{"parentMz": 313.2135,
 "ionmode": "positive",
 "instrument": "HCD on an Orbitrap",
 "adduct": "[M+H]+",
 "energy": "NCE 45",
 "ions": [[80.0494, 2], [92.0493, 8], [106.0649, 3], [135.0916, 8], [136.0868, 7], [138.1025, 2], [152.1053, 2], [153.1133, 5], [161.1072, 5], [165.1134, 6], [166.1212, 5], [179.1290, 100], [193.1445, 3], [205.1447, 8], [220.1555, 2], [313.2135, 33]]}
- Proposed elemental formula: C17H24N6
- Annotated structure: Cc1cc(N2CCN(Cc3ccncc3)CC2)nc(N(C)C)n1
